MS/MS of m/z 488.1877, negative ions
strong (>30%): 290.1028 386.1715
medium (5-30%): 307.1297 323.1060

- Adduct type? [M-H]-
- What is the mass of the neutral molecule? 489.1947
- So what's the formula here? C25H27N7O2S
- Deduced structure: CCC(Sc1nc2ccccc2c2nc(CCn3nc(C)cc3C)nn12)C(=O)NCc1ccco1
- Which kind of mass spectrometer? Orbitrap ID-X
- Collision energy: 30% (normalized)
